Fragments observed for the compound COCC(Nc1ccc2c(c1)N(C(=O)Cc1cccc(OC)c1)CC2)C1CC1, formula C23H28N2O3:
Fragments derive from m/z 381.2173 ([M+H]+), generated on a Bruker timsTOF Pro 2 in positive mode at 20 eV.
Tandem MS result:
 m/z (Th) Abundance     label
-----------------------------
   67.054        46     C5H7+
   99.081        46   C6H11O+
  135.092       115  C8H11N2+
  282.136        41 C17H18N2O2+
  283.145       999 C17H19N2O2+
  295.145       113 C18H19N2O2+
  349.191       106 C22H25N2O2+
  381.218        82 C23H29N2O3+
